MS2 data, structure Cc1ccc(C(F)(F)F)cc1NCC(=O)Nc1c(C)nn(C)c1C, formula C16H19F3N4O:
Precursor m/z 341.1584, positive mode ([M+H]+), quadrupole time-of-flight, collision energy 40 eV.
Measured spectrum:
95.061 10
107.062 4
109.077 18
111.092 3
121.077 8
123.092 3
124.088 14
126.104 32
136.087 4
138.104 66
139.088 3
141.052 3
152.083 17
154.098 3
164.083 4
166.098 4
167.106 5
168.063 16
170.079 3
188.069 100
CCS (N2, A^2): 178.7
